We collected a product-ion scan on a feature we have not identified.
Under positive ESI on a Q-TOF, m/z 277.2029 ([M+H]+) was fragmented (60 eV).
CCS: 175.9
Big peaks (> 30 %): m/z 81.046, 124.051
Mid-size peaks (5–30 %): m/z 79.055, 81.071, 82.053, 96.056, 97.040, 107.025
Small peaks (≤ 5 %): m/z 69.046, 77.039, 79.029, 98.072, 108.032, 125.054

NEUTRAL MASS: 276.1950
PRECURSOR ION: C15H25N4O+
FRAGMENTS: 124.051 C5H6N3O+, 107.025 C5H3N2O+, 96.056 C4H6N3+, 82.053 C4H6N2+, 81.046 C4H5N2+
FORMULA: C15H24N4O
RDBE: 6
GROUPS: urea; pyrazole
SMILES: CCC(C)n1ncc(NC(=O)NC2CC=CCC2)c1C
